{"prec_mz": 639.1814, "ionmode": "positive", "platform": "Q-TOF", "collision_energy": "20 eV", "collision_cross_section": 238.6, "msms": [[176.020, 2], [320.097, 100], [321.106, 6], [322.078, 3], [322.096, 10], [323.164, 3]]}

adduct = [2M+H]+
formula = C16H17NO4S
fragments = 320.097 C16H18NO4S+
